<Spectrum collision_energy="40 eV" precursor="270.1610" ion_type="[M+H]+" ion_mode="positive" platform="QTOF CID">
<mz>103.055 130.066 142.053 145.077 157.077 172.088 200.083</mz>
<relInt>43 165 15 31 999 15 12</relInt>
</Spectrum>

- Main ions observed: 157.077 C10H9N2+, 145.077 C9H9N2+, 130.066 C9H8N+
- Which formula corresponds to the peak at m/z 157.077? C10H9N2+
- Going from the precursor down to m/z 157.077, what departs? C6H11NO
- What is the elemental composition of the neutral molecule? C16H19N3O
- Any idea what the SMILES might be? CC1(CC(=O)NCc2ccc(-c3c[nH]cn3)cc2)CC1
